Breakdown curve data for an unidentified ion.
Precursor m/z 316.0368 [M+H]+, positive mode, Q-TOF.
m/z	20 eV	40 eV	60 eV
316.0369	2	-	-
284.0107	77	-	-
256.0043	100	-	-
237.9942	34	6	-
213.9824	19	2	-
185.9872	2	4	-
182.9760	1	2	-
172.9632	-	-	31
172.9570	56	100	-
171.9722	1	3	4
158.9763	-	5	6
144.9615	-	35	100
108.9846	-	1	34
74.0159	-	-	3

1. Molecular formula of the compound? C11H11Cl2N5O2
2. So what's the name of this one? 3,5-dichloro-N-[2-methoxy-1-(1H-1,2,3,4-tetrazol-5-yl)ethyl]benzamide
3. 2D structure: COCC(NC(=O)c1cc(Cl)cc(Cl)c1)c1nnn[nH]1
